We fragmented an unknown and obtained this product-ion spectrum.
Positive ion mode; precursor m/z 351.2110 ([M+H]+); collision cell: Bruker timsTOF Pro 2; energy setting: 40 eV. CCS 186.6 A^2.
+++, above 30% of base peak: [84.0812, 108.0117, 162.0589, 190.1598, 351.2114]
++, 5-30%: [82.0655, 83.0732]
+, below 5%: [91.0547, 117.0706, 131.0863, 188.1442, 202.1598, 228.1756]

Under [M+H]+, neutral M equals 351.2110 - 1.0073 = 350.2037 Da.
Mass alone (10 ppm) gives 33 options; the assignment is C19H30N2O2S, error +2.6 ppm, RDBE 6.
With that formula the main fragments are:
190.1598 C13H20N+, loss of C6H11NO2S
188.1442 C13H18N+, loss of C6H13NO2S
162.0589 C6H12NO2S+, loss of C13H19N
108.0117 C2H6NO2S+, loss of C17H25N
84.0812 C5H10N+, loss of C14H21NO2S; tetrahydropyridinium (piperidine type)
83.0732 C5H9N+, loss of C14H22NO2S
82.0655 C5H8N+, loss of C14H23NO2S
Parts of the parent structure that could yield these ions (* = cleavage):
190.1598 *N1CCC(CCc2ccccc2)CC1
188.1442 *N1CCC(CCc2ccccc2)CC1
162.0589 *C1CCN(S(C)(=O)=O)CC1
ID: c1cccc(CCC2CCN(C3CCN(S(C)(=O)=O)CC3)CC2)c1  FORMULA: C19H30N2O2S
